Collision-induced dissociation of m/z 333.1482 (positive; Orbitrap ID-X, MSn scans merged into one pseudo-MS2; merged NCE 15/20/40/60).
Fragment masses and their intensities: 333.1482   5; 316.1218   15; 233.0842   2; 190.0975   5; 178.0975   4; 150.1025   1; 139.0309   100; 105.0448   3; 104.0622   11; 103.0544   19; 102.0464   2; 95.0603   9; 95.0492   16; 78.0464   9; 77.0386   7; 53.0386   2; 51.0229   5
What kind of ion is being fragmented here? [M+H]+
Formulas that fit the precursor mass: C12H18F2N6O3 (+0.2 ppm), C17H21ClN4O (+1.6 ppm), C12H26F2N2O2S2 (+1.6 ppm), C13H26ClFO6 (+2.2 ppm), C15H20N6OS (-3.0 ppm); 27 CHNOPSFCl formulas within 5 ppm
What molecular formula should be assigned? C17H21ClN4O
Note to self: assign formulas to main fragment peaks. 316.1218 C17H19ClN3O+; 190.0975 C10H12N3O+; 139.0309 C8H8Cl+; 104.0622 C8H8+; 103.0544 C8H7+; 95.0603 C5H7N2+; 77.0386 C6H5+; 51.0229 C4H3+
Candidate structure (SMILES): Cc1cc(Cl)ccc1CNC1CCC(=O)NC1c1ccnn1C
